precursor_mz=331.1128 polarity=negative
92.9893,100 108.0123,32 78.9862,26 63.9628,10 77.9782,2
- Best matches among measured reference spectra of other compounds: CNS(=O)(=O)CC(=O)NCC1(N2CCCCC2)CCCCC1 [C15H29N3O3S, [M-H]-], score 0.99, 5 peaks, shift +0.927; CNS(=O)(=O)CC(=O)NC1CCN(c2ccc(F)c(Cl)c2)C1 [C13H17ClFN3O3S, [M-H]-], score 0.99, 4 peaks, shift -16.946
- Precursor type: [M-H]-
- Possible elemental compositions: C11H26Cl2N4OS (-1.1 ppm), C17H20N2O3S (+1.8 ppm), C11H21N6O2PS (+5.0 ppm); 74 CHNOPSFCl formulas within 10 ppm
- Neutral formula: C17H20N2O3S
- Main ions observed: 108.0123 C2H6NO2S-, 92.9893 CH3NO2S-, 78.9862 CH3O2S-, 63.9628 O2S-
- What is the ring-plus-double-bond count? 9
- Which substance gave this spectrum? N-({3'-methyl-[1,1'-biphenyl]-4-yl}methyl)-2-(methylsulfamoyl)acetamide
- Structure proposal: CNS(=O)(=O)CC(=O)NCc1ccc(-c2cccc(C)c2)cc1
- MS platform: Bruker timsTOF Pro 2
- Collision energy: 60 eV
- CCS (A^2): 189.6
